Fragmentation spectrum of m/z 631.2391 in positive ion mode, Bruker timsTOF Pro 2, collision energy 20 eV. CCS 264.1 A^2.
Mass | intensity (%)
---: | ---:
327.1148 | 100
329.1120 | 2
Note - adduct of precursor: [2M+Na]+. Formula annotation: C16H20N2O2S.
